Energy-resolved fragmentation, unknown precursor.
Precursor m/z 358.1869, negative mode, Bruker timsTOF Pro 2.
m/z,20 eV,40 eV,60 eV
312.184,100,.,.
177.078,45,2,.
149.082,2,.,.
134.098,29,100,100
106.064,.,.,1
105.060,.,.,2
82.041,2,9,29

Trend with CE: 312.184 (C17H22N5O-) dominant early, 134.098 (C9H12N-) dominant late.
- What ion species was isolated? [M+HCOO]-
- Formula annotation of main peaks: 312.184 C17H22N5O-; 177.078 C8H9N4O-; 134.098 C9H12N-; 82.041 C3H4N3-
- From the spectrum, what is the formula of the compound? C17H23N5O
- What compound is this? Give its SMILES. CCCc1ccc(NC(=O)NC2CCCn3nc(C)nc32)cc1
